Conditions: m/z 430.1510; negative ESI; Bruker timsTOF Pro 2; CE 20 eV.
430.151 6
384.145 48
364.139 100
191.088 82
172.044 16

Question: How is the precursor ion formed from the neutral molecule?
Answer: [M+HCOO]-
Question: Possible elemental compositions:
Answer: C19H25F2NO3S (+1.2 ppm), C14H29ClFN5S2 (-2.3 ppm), C16H24ClF4N3O (-4.2 ppm); 88 CHNOPSFCl formulas within 10 ppm
Question: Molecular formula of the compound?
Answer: C19H25F2NO3S
Question: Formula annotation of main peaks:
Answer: 384.145 C19H24F2NO3S-; 364.139 C19H23FNO3S-; 172.044 C7H10NO2S-
Question: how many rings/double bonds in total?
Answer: 7
Question: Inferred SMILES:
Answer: O=C(CC1CCCS(=O)(=O)C1)NC1(c2ccc(F)cc2F)CCCCC1
